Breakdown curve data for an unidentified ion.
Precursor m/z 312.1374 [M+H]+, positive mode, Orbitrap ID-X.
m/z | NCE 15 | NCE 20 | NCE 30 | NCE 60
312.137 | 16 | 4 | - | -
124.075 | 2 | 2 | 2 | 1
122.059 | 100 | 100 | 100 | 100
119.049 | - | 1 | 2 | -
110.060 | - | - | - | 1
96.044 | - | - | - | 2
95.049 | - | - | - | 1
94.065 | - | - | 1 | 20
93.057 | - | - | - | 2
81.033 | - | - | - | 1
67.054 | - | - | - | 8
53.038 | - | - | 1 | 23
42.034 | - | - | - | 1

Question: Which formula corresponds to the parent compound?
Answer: C14H21N3O3S
Question: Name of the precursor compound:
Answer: 1-(CYCLOPROPANESULFONYL)-4-[(6-METHOXYPYRIDIN-3-YL)METHYL]PIPERAZINE
Question: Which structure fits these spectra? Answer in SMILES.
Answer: COc1ccc(CN2CCN(S(=O)(=O)C3CC3)CC2)cn1
